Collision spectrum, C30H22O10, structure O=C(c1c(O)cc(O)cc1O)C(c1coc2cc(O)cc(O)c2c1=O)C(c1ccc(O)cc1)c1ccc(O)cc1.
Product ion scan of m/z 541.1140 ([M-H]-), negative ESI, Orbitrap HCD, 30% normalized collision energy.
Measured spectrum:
# major [above 30% of base peak]
125.0239 / 343.0437
# moderate [5-30%]
197.0598 / 217.0132 / 299.0538
# minor [below 5%]
151.0031 / 244.0361 / 298.0460 / 314.0419 / 342.0366
